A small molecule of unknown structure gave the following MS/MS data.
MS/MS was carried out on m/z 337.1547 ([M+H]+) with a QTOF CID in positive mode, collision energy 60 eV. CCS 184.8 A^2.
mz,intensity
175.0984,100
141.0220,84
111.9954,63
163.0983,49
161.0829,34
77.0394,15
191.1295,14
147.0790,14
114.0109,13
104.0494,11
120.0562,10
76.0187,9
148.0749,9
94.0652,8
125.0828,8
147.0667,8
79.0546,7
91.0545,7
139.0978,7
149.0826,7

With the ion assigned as [M+H]+, the free molecule has mass 337.1547 - 1.0073 = 336.1474.
Accurate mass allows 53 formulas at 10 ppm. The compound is C15H21ClN6O (+2.6 ppm, 8 rings plus double bonds).
How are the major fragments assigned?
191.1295 C10H15N4+, loss of C5H7ClN2O
175.0984 C9H11N4+, loss of C6H11ClN2O
163.0983 C8H11N4+, loss of C7H11ClN2O
161.0829 C8H9N4+, loss of C7H13ClN2O
141.0220 C6H6ClN2+, loss of C9H16N4O
111.9954 C5H3ClN+, loss of C10H19N5O
77.0394 C6H5+, loss of C9H17ClN6O
Annotation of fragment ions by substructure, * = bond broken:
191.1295 *CC1CC(c2nnc(N(C)C)[nH]2)CC1*
175.0984 *C1CC(c2nnc(N(C)C)[nH]2)CC1*
141.0220 *CNc1ccc(Cl)cn1
111.9954 *c1ccc(Cl)cn1
Note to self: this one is CN(C)c1nnc(C2CC(O)C(CNc3ccc(Cl)cn3)C2)[nH]1, C15H21ClN6O.
